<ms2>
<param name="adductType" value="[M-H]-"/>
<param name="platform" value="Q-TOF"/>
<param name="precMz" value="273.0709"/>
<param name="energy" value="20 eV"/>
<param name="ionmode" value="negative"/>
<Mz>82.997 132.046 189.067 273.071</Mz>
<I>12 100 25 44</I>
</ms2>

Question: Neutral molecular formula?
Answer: C14H14N2O2S
Question: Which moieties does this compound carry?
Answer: amide, benzene ring, thiophene
Question: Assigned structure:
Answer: CNC(=O)Cc1ccc(NC(=O)c2cccs2)cc1
